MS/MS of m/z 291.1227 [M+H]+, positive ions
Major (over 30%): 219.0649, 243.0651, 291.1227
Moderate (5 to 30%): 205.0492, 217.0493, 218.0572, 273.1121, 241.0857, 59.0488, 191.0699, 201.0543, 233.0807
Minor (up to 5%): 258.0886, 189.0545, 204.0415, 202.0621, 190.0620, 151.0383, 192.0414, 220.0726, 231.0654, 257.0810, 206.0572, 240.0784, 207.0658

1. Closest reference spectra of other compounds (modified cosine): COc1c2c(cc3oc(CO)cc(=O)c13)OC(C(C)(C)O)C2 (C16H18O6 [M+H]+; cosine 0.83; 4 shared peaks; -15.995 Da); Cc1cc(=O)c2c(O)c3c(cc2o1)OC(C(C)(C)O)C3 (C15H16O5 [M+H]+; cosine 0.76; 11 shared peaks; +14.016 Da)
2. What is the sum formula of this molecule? C16H18O5
3. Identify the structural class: Organoheterocyclic compounds > Benzopyrans
4. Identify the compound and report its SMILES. COc1c2c(cc3oc(C)cc(=O)c13)OC(C(C)(C)O)C2
5. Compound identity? 5-O-Methylvisamminol
6. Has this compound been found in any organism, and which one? Saposhnikovia divaricata
7. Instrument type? Orbitrap ID-X
8. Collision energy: 45% (normalized)
